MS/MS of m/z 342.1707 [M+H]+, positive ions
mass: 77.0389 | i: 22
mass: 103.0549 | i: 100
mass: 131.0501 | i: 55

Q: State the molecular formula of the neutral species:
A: C20H23NO4
Q: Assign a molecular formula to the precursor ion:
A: C20H24NO4+
Q: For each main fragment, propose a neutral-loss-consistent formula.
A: 131.0501 C9H7O+, 103.0549 C8H7+, 77.0389 C6H5+
Q: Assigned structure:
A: Cc1c(C(=O)N2CCC(C3CCOC3)CC2)oc(=O)c2ccccc12
Q: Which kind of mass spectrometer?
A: Bruker timsTOF Pro 2
Q: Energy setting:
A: 60 eV
Q: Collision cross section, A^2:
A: 185.3
